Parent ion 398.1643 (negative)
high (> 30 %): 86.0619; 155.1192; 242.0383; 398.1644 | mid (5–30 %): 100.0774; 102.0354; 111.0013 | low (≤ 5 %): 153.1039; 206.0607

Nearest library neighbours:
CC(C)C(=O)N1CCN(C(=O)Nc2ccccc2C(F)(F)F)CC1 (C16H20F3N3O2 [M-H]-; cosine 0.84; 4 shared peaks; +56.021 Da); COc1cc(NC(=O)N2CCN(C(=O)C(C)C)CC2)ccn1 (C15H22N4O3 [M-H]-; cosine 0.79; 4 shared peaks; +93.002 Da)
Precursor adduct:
[M-H]-
What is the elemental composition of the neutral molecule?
C22H26ClN3O2
RDBE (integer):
11
Predicted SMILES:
CC(C)C(=O)N1CCN(C(=O)NC(c2ccccc2)c2ccc(Cl)cc2)CC1
Common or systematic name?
N-[(4-chlorophenyl)(phenyl)methyl]-4-(2-methylpropanoyl)piperazine-1-carboxamide
MS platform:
Bruker timsTOF Pro 2
Which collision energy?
stepped 20/40/60 eV
CCS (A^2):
206.5
